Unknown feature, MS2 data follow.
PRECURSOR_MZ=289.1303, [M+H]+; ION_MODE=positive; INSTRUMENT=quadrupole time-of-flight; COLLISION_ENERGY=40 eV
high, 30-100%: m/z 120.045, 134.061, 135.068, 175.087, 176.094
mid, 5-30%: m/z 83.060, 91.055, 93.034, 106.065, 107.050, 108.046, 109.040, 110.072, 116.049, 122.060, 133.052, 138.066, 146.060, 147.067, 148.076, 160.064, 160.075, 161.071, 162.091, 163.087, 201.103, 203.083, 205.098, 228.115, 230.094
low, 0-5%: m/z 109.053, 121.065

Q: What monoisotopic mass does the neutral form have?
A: 288.1222
Q: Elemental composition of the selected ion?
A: C14H17N4O3+
Q: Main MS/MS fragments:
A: 175.087 C10H11N2O+, 135.068 C6H7N4+, 134.061 C8H8NO+
Q: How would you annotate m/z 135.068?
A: C6H7N4+
Q: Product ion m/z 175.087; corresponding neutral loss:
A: C4H6N2O2
Q: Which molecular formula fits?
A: C14H16N4O3
Q: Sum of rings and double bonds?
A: 9
Q: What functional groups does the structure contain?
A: amide; phenol; aniline nitrogen; benzene ring; piperazine
Q: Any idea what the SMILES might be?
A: Cc1nc(C(=O)N2CCN(c3ccc(O)cc3)CC2)no1
Q: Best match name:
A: 4-[4-(5-methyl-1,2,4-oxadiazole-3-carbonyl)piperazin-1-yl]phenol
